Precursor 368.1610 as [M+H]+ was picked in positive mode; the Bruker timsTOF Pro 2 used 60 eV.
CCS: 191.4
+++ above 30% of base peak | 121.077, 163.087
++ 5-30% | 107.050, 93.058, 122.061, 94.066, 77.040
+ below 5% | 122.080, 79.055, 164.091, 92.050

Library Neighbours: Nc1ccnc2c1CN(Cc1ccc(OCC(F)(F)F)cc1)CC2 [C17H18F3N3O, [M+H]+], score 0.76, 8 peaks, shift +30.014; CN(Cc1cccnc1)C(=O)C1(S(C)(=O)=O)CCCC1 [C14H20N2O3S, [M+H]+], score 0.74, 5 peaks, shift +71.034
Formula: C20H21N3O4
Fragments: 163.087 C9H11N2O+, 122.061 C7H8NO+, 121.077 C7H9N2+, 107.050 C7H7O+, 94.066 C6H8N+, 93.058 C6H7N+, 79.055 C6H7+, 77.040 C6H5+
Smiles: CC(=O)Nc1ccc(N2CC(C(=O)NCc3cccc(O)c3)CC2=O)cc1
